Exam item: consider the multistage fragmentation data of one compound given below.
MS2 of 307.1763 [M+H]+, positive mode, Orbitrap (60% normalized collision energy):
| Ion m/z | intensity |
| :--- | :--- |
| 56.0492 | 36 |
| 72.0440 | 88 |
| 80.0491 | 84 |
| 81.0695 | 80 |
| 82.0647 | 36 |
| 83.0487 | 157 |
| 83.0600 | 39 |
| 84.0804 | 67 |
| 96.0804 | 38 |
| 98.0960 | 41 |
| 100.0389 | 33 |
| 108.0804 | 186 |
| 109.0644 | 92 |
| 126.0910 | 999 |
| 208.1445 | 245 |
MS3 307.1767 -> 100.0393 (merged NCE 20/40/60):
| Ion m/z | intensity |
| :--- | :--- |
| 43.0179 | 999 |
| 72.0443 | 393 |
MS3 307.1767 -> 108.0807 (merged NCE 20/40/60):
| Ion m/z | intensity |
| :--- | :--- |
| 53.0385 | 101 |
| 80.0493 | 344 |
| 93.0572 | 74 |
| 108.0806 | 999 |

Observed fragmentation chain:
C15H23N4O3+ -(C11H17N3O)-> C4H6NO2+
C15H23N4O3+ -(C8H13N3O3)-> C7H10N+
1. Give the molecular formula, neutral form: C15H22N4O3
2. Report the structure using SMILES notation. CC(=O)NCC(=O)N1CCCC(Cc2nc(C3CC3)no2)C1
